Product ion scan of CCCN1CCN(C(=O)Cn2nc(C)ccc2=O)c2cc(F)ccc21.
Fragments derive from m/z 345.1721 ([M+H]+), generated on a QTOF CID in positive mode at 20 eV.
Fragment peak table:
strong (>30%): 151.051
medium (5-30%): 123.056 195.130
